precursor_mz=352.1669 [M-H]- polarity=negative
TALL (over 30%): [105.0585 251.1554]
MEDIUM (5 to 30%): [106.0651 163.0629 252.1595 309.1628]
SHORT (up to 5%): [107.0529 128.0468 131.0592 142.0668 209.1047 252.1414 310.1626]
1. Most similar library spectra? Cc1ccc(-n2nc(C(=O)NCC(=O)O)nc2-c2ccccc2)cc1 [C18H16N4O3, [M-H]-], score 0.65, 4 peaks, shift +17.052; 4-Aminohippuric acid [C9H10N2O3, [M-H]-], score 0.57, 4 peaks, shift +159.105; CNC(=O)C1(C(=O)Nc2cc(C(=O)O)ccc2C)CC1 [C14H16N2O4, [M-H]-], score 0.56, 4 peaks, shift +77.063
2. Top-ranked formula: C20H23N3O3
3. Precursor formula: C20H22N3O3-
4. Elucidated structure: C1C(C(N)=O)c2ccccc2N(Cc2cccc(OCC(N)=O)c2)C1C
5. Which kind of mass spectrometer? Bruker timsTOF Pro 2
6. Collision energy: 40 eV
7. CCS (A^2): 180.1
